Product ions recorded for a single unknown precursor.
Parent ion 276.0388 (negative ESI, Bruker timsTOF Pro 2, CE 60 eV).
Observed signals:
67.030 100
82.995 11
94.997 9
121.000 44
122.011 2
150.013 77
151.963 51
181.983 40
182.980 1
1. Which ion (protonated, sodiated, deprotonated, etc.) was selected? [M-H]-
2. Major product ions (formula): 181.983 C6H4N3S2-, 150.013 C6H4N3S-, 82.995 C4H3S-, 67.030 C3H3N2-
3. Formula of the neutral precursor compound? C11H11N5S2
4. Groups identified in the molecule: thioether; thiophene; pyrazole
5. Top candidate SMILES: c1csc(-c2nnc(SCCn3cccn3)[nH]2)c1
